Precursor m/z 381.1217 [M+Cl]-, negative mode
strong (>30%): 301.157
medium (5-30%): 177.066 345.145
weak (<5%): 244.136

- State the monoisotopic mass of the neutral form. 346.1529
- Formula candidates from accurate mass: C10H26N4O7S (+0.2 ppm), C21H27ClS (+0.3 ppm), C18H22N2O5 (-1.7 ppm), C11H19FN8O4 (+2.8 ppm), C13H23ClF4N4 (-7.0 ppm); 68 CHNOPSFCl formulas within 10 ppm
- Which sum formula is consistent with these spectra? C18H22N2O5
- Fragment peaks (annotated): 345.145 C18H21N2O5-; 301.157 C17H21N2O3-; 177.066 C9H9N2O2-
- Identify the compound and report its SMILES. CN1C(=O)COc2ccc(NC(=O)C3(C(=O)O)C(C)(C)C3(C)C)cc21
- Which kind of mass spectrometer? Bruker timsTOF Pro 2
- Energy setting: 20 eV
- Collision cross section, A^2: 191.5
